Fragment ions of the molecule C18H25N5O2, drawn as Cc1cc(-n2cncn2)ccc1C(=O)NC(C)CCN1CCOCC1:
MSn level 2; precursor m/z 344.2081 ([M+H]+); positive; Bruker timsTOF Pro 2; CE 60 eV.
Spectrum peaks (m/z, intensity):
Medium, 5-30%:
159.0561, 158.0719 [C9H8N3+], 131.0611, 77.0390 [C6H5+]
Tall, above 30% of base peak:
186.0669 [C10H8N3O+], 132.0452 [C8H6NO+], 104.0503 [C7H6N+]
